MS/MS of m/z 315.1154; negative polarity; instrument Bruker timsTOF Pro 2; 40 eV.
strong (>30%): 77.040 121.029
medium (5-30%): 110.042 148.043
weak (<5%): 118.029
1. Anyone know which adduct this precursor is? [M-H]-
2. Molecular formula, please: C17H17FN2O3
3. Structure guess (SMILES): O=C(COc1ccccc1F)NCCNC(=O)c1ccccc1
